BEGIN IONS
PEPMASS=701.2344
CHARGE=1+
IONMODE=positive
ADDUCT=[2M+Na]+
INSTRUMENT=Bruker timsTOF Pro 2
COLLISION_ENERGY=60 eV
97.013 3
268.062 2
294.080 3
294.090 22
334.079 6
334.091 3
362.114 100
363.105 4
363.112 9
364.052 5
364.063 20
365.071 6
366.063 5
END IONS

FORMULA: C18H17N3O4
SMILES: CCOC(=O)c1ccn(-c2cccc(NC(=O)c3ccoc3C)c2)n1
